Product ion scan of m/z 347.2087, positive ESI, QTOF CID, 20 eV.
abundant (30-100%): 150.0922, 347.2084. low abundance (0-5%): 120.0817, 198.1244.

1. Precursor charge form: [M+H]+
2. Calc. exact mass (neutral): 346.2005
3. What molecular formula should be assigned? C18H26N4O3
4. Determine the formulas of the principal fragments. 150.0922 C9H12NO+, 120.0817 C8H10N+
5. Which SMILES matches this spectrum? O(C)c1nc(C)cc(C)c1CN1CCCC(O)(Cc2nc(C)no2)C1
